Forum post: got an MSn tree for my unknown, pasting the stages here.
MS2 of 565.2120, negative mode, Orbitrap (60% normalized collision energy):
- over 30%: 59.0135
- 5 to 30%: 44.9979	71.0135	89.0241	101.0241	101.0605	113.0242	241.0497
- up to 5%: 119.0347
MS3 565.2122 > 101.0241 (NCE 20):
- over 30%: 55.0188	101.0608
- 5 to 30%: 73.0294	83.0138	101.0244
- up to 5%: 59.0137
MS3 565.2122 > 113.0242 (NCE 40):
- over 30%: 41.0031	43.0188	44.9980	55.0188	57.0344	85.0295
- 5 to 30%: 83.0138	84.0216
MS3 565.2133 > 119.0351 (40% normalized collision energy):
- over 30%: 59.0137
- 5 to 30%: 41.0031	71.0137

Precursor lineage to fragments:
C24H37O15- -(C20H32O12)-> C4H5O3-
C24H37O15- -(C19H32O12)-> C5H5O3-
C24H37O15- -(C20H30O11)-> C4H7O4-
Question: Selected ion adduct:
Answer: [M+HCOO]-
Question: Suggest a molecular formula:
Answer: C23H36O13
Question: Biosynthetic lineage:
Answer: Terpenoids / Monoterpenoids / Iridoids monoterpenoids
Question: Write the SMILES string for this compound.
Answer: CC(=O)OCC1(O)C(O)CC2C(COC3OC(CO)C(O)C(O)C3O)=COC(OC(=O)CC(C)C)C21
Question: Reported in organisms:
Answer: Viburnum suspensum
